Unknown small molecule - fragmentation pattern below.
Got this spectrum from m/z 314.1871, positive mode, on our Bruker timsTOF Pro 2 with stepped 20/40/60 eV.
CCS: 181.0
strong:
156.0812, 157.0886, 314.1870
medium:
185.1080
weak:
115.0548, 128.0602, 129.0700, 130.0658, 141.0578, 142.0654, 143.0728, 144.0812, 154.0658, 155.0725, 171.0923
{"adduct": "[M+H]+", "formula": "C18H23N3O2", "smiles": "Cc1ccc2cc(CNCC3(C(N)=O)CCOCC3)ccc2n1"}
